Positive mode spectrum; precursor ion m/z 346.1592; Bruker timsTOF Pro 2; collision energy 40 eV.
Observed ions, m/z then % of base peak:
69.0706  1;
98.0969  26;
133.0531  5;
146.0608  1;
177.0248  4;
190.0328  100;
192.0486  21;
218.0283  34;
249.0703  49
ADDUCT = [M+H]+
FORMULA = C18H23N3O2S
SMILES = c1cc(OC)ccc1-c1ncc(C(=O)N(C)C2CCNCC2C)s1
NAME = 2-(4-methoxyphenyl)-N-methyl-N-(3-methylpiperidin-4-yl)-1,3-thiazole-5-carboxamide
